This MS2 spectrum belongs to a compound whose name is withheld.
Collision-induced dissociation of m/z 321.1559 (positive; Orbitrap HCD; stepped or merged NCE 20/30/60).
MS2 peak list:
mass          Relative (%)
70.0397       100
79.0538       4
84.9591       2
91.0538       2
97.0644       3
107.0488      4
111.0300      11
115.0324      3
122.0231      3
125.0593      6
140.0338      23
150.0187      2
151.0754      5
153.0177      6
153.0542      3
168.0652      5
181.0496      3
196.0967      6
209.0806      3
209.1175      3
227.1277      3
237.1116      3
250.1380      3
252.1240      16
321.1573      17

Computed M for [M+H]+: 321.1559 - 1.0073 = 320.1486
18 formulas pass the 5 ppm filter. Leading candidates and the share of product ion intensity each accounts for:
C15H20N4O4 +0.5 ppm, 97%
C13H22F2N4OS +1.2 ppm, 93%
C12H21FN4O5 -3.0 ppm, 88%
Annotation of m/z 151.0754 as C9H11O2+ requires C15H20N4O4; C13H22F2N4OS cannot supply it.
Fragment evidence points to C15H20N4O4; deviation +0.5 ppm, 8 rings plus double bonds.
So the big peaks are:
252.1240 C13H18NO4+, loss of C2H3N3
209.0806 C11H13O4+, loss of C4H8N4
196.0967 C10H14NO3+, loss of C5H7N3O
151.0754 C9H11O2+, loss of C6H10N4O2
111.0300 C3H3N4O+, loss of C12H18O3
70.0397 C2H4N3+, loss of C13H17NO4
In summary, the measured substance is CCOc1cc(C(=O)Nn2cnnc2)cc(OCC)c1OCC, of composition C15H20N4O4.
